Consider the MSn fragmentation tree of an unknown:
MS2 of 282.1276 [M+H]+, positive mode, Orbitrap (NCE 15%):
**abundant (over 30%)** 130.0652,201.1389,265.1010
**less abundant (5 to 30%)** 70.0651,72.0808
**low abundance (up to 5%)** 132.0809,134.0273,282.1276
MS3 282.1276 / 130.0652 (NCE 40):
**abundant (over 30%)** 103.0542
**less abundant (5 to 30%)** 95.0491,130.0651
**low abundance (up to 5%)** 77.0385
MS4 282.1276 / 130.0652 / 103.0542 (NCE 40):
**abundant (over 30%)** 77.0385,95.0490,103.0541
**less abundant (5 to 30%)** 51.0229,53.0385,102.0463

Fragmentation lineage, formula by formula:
C13H20N3O2S+, minus C4H12N2O2S gives C9H8N+, minus CHN gives C8H7+
FORMULA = C13H19N3O2S
SMILES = NC1c2ccccc2CC1NS(=O)(=O)N1CCCC1
